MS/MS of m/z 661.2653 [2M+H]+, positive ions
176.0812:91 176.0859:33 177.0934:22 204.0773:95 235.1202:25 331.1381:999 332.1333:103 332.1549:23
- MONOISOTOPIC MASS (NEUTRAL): 330.1304
- What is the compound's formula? C14H17F3N4O2
- What's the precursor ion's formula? C28H35F6N8O4+
- Annotate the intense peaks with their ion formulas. 331.1381 C14H18F3N4O2+, 204.0773 C10H10N3O2+
- What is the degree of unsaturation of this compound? 7
- Canonical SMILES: Cc1c(CC(=O)N(C)CCC(F)(F)F)c(C)nc2cc(=O)[nH]n12
- Which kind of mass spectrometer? Bruker timsTOF Pro 2
- Energy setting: 60 eV
- CCS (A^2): 239.2
